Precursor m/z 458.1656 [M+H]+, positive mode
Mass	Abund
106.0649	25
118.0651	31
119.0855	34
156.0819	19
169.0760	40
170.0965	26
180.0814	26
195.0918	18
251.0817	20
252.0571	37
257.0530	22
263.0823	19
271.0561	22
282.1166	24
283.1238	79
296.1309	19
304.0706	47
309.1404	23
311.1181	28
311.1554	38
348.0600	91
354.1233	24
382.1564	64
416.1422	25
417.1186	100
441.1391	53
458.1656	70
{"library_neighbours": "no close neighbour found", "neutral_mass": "457.1572", "formula": "C25H23N5O2S", "fragments": "441.1391 C25H21N4O2S+, 382.1564 C24H20N3O2+, 311.1554 C22H19N2+, 283.1238 C20H15N2+, 169.0760 C11H9N2+", "groups": "imide; thioether; benzene ring; indole", "smiles": "Cn1cc(C2=C(c3cn(CCCSC(=N)N)c4ccccc34)C(=O)NC2=O)c2ccccc21", "name": "bisindolylmaleimide IX", "instrument": "Orbitrap ID-X", "collision_energy": "stepped or merged NCE 20/30/60"}
